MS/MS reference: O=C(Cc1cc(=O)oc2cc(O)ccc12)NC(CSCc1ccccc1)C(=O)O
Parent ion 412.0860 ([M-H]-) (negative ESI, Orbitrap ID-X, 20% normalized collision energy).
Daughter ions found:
Peak m/z|Height
123.026|18
175.039|59
201.018|100
210.058|4
244.060|38
